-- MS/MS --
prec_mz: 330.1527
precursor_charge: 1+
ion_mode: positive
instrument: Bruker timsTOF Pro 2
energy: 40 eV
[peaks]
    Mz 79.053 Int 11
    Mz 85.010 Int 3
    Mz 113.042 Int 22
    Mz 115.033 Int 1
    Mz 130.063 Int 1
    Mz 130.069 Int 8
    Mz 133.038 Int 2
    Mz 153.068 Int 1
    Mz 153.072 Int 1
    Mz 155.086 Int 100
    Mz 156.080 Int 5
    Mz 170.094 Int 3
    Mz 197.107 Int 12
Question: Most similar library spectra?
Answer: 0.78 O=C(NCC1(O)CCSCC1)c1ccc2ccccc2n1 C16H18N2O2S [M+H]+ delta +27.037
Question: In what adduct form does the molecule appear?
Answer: [M+H]+
Question: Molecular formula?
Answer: C19H23NO2S
Question: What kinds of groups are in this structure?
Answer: amide; alcohol; thioether; benzene ring
Question: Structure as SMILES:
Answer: CC(C(=O)NCC1(O)CCSCC1)c1ccc2ccccc2c1
